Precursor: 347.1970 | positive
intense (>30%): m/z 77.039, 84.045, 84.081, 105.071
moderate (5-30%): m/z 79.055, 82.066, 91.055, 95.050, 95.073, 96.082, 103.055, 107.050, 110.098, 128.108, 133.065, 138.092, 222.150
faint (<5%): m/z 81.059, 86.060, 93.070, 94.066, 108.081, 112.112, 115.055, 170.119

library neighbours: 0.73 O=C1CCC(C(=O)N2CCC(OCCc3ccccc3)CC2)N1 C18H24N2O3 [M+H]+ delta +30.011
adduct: [M+H]+
candidate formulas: C19H26N2O4 (+1.3 ppm), C17H25F3N2O2 (+8.4 ppm), C14H24F2N6O2 (-9.1 ppm), C22H28ClF (+9.7 ppm); 39 CHNOPSFCl formulas within 10 ppm
formula: C19H26N2O4
fragments: 107.050 C7H7O+, 105.071 C8H9+, 84.081 C5H10N+, 84.045 C4H6NO+, 77.039 C6H5+
diagnostic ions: 77.039 = phenyl
smiles: CC1(C)CN(C(=O)CC2CCC(=O)N2)CC(COc2ccccc2)O1
instrument: Bruker timsTOF Pro 2
collision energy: 60 eV
ccs: 187.2
